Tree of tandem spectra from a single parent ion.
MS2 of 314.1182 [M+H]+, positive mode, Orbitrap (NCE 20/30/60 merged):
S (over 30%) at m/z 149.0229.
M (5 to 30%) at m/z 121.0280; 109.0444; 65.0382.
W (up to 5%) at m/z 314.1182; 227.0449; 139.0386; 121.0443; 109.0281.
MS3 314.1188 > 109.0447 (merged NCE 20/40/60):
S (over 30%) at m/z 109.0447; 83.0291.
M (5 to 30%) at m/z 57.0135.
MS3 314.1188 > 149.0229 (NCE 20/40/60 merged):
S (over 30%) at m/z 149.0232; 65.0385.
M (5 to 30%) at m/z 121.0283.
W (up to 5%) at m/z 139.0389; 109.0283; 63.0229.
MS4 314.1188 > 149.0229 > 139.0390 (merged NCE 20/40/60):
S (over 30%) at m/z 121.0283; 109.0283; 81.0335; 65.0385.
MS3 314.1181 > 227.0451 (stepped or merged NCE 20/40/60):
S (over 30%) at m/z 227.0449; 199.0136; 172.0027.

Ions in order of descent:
C18H17FNO3+ -(C11H11NO3)-> C7H6F+
C18H17FNO3+ -(C10H12FN)-> C8H5O3+
Anyone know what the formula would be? C18H16FNO3
Identify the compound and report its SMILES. O=C(NCC1(c2ccc(F)cc2)CC1)c1ccc2c(c1)OCO2
